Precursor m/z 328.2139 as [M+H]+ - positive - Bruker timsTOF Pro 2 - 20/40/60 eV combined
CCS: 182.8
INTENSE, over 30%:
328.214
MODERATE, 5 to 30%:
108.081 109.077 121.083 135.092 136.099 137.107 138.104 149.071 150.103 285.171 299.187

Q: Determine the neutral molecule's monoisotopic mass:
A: 327.2059
Q: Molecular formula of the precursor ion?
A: C18H26N5O+
Q: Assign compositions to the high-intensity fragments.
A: 299.187 C17H23N4O+, 150.103 C8H12N3+, 149.071 C8H9N2O+, 137.107 C8H13N2+, 136.099 C8H12N2+, 135.092 C8H11N2+, 109.077 C6H9N2+, 108.081 C7H10N+
Q: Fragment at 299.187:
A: C17H23N4O+
Q: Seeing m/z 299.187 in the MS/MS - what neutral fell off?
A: CH3N
Q: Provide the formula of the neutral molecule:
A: C18H25N5O
Q: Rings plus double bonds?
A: 9
Q: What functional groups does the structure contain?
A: amide, secondary amine, pyridine, pyrrolidine, pyrazole
Q: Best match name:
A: (3R,4S)-4-(1,5-dimethyl-1H-pyrazol-4-yl)-N-[(2,6-dimethylpyridin-4-yl)methyl]pyrrolidine-3-carboxamide
Q: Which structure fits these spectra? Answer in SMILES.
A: Cc1cc(CNC(=O)C2CNCC2c2cnn(C)c2C)cc(C)n1
